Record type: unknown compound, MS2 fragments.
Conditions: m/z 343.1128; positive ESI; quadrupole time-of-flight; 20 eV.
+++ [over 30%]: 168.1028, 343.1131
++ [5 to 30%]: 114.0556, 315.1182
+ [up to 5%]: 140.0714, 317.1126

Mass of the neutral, [M+H]+ basis: 343.1128 - 1.0073 = 342.1055 Da
Of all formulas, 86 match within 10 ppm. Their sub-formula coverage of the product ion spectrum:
C9H19ClN6O6 +0.2 ppm, 100%
C13H13F3N6O2 +0.9 ppm, 100%
C15H19FN2O4S +1.7 ppm, 100%
C14H18N2O8 -2.3 ppm, 100%
Fragments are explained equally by C15H19FN2O4S and C14H18N2O8; identified formula C15H19FN2O4S (+1.7 ppm, RDBE 7).
Product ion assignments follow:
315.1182 C14H20FN2O3S+, loss of carbon monoxide (CO)
114.0556 C5H8NO2+, loss of C10H12FNO2S
Pieces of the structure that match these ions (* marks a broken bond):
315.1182 *OCCC(*)N1CCCC(NS(=O)(=O)c2cccc(F)c2)C1
Conclusion: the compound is O=C1OCCC1N1CCCC(NS(=O)(=O)c2cccc(F)c2)C1, formula C15H19FN2O4S.
